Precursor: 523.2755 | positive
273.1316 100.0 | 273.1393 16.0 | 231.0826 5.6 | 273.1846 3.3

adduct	[2M+Na]+
formula	C12H18N4O2
fragments	273.1316 C12H18N4NaO2+
rdbe	6
instrument	Bruker timsTOF Pro 2
collision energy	60 eV
ccs	251.0
